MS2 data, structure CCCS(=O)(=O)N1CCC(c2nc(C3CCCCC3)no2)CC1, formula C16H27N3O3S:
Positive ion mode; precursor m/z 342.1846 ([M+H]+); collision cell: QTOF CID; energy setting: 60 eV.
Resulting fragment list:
dominant (over 30%): m/z 84.0818 [C5H10N+]	125.1081 [C7H13N2+]
intermediate (5 to 30%): m/z 71.0614	80.0504 [C5H6N+]	81.0708 [C6H9+]	82.0659 [C5H8N+]	91.0551	97.0768 [C5H9N2+]	108.0817	112.0221 [C5H6NS+]
minor (up to 5%): m/z 68.0503 [C4H6N+]	77.0395	78.0349	79.0555	83.0735 [C5H9N+]	83.0865 [C6H11+]	94.0655	127.1229
Collision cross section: 178.1
